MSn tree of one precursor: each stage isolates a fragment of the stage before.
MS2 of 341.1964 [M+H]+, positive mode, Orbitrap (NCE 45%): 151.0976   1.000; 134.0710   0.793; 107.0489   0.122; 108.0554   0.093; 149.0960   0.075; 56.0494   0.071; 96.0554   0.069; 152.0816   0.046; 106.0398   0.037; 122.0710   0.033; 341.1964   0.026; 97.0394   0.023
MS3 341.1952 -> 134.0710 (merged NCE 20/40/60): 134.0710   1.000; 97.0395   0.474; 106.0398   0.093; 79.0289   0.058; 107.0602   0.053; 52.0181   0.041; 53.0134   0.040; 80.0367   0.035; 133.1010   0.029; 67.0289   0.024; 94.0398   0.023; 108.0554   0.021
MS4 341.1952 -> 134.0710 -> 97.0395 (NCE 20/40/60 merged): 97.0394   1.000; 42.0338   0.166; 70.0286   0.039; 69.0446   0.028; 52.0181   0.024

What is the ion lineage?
C19H25N4O2+ -(C12H17NO2)-> C7H8N3+
Best-fit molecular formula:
C19H24N4O2
Output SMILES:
CCCOc1ccc(CCC(=O)N2CC(Nc3ncccn3)C2)cc1
